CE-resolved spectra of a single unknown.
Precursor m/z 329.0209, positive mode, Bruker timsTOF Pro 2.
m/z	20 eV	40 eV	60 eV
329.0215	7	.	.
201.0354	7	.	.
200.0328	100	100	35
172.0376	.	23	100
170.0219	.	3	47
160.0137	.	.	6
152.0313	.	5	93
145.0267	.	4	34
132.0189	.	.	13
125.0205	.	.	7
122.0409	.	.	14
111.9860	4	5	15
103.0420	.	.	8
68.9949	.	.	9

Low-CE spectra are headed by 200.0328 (C9H5F3NO+); high-CE spectra are headed by 172.0376 (C8H5F3N+).
- Precursor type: [M+H]+
- Give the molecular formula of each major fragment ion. 200.0328 C9H5F3NO+, 172.0376 C8H5F3N+, 170.0219 C8H3F3N+
- Which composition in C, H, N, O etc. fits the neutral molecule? C13H7F3N2O3S
- Annotated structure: O=C(OCc1nc2cc(C(F)(F)F)ccc2o1)c1cscn1
